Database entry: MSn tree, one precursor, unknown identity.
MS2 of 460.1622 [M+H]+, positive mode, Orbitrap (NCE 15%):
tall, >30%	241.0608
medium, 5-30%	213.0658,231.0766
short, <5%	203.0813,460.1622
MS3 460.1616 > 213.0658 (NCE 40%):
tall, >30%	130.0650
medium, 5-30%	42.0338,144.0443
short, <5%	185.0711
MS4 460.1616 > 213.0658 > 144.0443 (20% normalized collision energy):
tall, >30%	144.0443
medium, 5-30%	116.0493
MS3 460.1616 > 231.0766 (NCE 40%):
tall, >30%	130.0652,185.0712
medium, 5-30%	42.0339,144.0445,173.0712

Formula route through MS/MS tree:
C24H22N5O5+ -(C12H13N3O3)-> C12H9N2O2+ -(C3H3NO)-> C9H6NO+
C24H22N5O5+ -(C12H11N3O2)-> C12H11N2O3+
Q: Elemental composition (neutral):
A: C24H21N5O5
Q: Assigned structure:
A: C1(=O)NC(=O)NC1(C)c1cccc(CNC(=O)CN2C(=O)Cn3c(cc4ccccc43)C2=O)c1
